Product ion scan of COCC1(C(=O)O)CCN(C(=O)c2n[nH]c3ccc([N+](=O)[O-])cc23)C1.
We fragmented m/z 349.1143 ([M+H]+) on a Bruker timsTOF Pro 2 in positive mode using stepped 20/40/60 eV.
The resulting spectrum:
above 30% of base peak: m/z 144.0323 [C8H4N2O+] / 190.0252 [C8H4N3O3+] / 349.1152 [C15H17N4O6+]
5-30%: m/z 77.0274 [C5H3N+] / 81.0341 [C5H5O+] / 82.0661 [C5H8N+] / 110.0590 [C6H8NO+] / 113.0615 [C6H9O2+] / 142.0872 [C7H12NO2+] / 303.1101 [C14H15N4O4+]
below 5%: m/z 89.0255 [C3H5O3+] / 110.0557 / 142.0829 / 227.1076 / 271.0914 / 299.0841 / 302.1004 [C14H14N4O4+] / 331.0998
